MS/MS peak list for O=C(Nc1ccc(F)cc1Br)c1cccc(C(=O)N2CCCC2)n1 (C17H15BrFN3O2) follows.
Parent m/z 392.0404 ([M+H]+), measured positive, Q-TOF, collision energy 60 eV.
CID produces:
{70.0661 0.26 C4H8N+; 78.0348 1.00; 80.0502 0.10; 106.0289 0.45 C6H4NO+; 119.0608 0.13 C7H7N2+; 147.0921 0.29 C9H11N2+; 160.0438 0.15; 175.0874 0.11; 187.9519 0.09 C6H4BrFN+; 188.0389 0.09; 189.0468 0.63; 266.9569 0.99}
CCS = 183.4
